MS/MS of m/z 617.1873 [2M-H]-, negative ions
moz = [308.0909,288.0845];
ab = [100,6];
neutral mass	309.0977
formula	C16H14F3NO2
name	2,3,4-trifluoro-N-[1-(3-hydroxyphenyl)ethyl]-N-methylbenzamide
smiles	C(C)(c1cccc(O)c1)N(C)C(=O)c1ccc(F)c(F)c1F
instrument	Bruker timsTOF Pro 2
collision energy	20 eV
ccs	226.1
